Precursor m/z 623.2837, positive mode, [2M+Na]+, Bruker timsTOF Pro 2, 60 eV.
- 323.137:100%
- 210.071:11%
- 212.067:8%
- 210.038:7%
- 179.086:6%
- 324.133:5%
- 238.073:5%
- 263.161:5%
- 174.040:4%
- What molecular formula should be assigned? C17H20N2O3
- Can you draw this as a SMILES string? CCC1(C)COCCN1C(=O)c1cc(-c2ccccc2)no1
